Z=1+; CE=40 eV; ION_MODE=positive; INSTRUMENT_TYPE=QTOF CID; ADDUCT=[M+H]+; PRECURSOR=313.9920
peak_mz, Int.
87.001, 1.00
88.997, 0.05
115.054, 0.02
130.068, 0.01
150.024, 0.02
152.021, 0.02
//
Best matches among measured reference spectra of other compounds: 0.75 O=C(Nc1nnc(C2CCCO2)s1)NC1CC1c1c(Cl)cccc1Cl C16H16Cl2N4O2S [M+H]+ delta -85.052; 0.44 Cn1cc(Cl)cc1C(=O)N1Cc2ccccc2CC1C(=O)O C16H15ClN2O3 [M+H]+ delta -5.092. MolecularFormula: C12H9Cl2N3OS. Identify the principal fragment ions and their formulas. 87.001 C2H3N2S+. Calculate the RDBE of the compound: 9. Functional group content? amide; benzene ring; aryl chloride. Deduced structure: c1(C2(NC(=O)c3cnns3)CC2)ccc(Cl)c(Cl)c1.
